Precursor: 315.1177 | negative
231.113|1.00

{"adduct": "[M-H]-", "formula": "C17H20N2O2S", "fragments": "231.113 C13H15N2O2-", "smiles": "N(CC(=O)NC(C)c1ccc(CC)cc1)C(=O)c1cccs1", "instrument": "Bruker timsTOF Pro 2", "collision_energy": "20 eV", "ccs": "190.2"}
